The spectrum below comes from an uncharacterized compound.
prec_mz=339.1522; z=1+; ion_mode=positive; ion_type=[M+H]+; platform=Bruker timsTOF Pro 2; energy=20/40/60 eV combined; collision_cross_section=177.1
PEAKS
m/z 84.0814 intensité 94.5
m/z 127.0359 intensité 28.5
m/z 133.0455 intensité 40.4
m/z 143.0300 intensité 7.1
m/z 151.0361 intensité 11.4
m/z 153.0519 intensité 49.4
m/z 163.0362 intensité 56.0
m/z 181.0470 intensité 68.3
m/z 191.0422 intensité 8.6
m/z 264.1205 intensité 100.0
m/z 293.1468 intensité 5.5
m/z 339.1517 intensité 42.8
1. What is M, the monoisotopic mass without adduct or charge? 338.1442
2. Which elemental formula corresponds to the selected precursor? C17H21F2N2O3+
3. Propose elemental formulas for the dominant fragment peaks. 293.1468 C16H19F2N2O+, 264.1205 C15H16F2NO+, 181.0470 C10H7F2O+, 163.0362 C10H5F2+, 153.0519 C9H7F2+, 151.0361 C9H5F2+, 127.0359 C7H5F2+, 84.0814 C5H10N+
4. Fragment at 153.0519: C9H7F2+
5. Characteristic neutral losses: CH2O2 (formic acid (or H2O + CO)) to 293.1468, C2H5NO2 (glycine) to 264.1205
6. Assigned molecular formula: C17H20F2N2O3
7. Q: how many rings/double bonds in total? 8
8. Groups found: carboxylic acid, amide, secondary amine, benzene ring, pyrrolidine, aryl fluoride
9. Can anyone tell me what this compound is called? 2-({1-[2-(2,4-difluorophenyl)cyclopropanecarbonyl]-3-methylpyrrolidin-3-yl}amino)acetic acid
10. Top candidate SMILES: O=C(C1CC1c1ccc(F)cc1F)N1CCC(C)(NCC(=O)O)C1
